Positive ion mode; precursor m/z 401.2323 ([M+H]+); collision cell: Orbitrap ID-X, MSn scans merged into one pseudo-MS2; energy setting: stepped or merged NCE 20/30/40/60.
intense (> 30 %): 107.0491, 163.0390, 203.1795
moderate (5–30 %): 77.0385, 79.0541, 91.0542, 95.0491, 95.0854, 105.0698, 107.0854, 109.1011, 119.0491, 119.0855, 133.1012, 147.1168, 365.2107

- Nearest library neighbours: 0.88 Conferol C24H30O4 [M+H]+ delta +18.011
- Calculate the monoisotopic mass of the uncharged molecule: 400.2250
- Which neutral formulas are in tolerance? C24H32O5 (+0.1 ppm), C18H38Cl2N2O3 (-2.3 ppm), C21H33FO6 (-2.7 ppm); 34 CHNOPSFCl formulas within 5 ppm
- Formula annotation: C24H32O5
- Assign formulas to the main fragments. 203.1795 C15H23+; 163.0390 C9H7O3+; 147.1168 C11H15+; 91.0542 C7H7+; 77.0385 C6H5+
- Rings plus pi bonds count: 9
- Identify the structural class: Phenylpropanoids and polyketides / Coumarins and derivatives
- Compound: 7-[(2,6-dihydroxy-2,5,5,8a-tetramethyl-3,4,4a,6,7,8-hexahydro-1H-naphthalen-1-yl)methoxy]chromen-2-one
- Output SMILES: CC1(O)CCC2C(C)(C)C(O)CCC2(C)C1COc1ccc2ccc(=O)oc2c1
